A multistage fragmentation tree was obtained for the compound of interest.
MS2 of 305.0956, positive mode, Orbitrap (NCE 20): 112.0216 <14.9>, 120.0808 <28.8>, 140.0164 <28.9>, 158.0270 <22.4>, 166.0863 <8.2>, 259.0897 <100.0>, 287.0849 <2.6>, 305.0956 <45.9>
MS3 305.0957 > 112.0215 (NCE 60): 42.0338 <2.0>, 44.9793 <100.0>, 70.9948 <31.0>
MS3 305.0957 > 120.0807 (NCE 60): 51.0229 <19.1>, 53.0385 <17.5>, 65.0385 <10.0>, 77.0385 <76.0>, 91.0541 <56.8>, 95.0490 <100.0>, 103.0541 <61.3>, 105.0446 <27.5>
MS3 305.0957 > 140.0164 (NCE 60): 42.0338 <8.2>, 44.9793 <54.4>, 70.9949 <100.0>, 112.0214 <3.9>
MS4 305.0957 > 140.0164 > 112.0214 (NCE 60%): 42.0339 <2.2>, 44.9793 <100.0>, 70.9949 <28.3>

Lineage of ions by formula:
C15H17N2O3S+ -(C10H11NO3)-> C5H6NS+
C15H17N2O3S+ -(C7H7NO3S)-> C8H10N+
C15H17N2O3S+ -(C9H11NO2)-> C6H6NOS+ -(CO)-> C5H6NS+
{"adduct": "[M+H]+", "formula": "C15H16N2O3S", "smiles": "Cc1nc(CC(=O)NC(Cc2ccccc2)C(=O)O)cs1", "name": "EiM08-15093"}
